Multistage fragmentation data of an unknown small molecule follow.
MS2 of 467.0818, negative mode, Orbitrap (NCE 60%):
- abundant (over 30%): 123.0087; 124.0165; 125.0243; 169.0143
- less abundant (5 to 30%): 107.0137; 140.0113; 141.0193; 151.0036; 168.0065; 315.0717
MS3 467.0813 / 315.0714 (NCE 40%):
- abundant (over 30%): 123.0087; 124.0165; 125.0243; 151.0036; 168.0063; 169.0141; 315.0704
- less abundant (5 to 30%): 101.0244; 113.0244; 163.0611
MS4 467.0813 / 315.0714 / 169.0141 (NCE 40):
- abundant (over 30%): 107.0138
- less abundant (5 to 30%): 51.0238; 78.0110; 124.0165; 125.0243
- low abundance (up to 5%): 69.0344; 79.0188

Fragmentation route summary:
C20H19O13-, minus C7H4O4 gives C13H15O9-, minus C6H10O4 gives C7H5O5-
ADDUCT: [M-H]-
FORMULA: C20H20O13
NP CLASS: Shikimates and Phenylpropanoids; Phenolic acids (C6-C1); Gallotannins
SMILES: O=C(OCC1OCC(OC(=O)c2cc(O)c(O)c(O)c2)C(O)C1O)c1cc(O)c(O)c(O)c1
NAME: Ginnalin a
MAIN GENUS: Acer
